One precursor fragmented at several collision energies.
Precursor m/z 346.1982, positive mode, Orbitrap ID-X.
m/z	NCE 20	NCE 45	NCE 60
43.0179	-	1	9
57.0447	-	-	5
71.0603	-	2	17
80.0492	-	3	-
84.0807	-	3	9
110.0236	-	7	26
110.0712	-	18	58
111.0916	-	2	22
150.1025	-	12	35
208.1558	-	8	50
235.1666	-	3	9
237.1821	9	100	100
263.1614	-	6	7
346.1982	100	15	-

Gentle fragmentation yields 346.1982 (C16H24N7O2+) as the main ion, while stronger fragmentation makes 237.1821 (C11H21N6+) the main ion.
{"adduct": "[M+H]+", "fragments": "237.1821 C11H21N6+, 208.1558 C10H18N5+, 110.0236 C5H4NO2+", "formula": "C16H23N7O2", "smiles": "Cc1oncc1C(=O)NCc1nc(N(C)C)nc(N2CCCCC2)n1"}
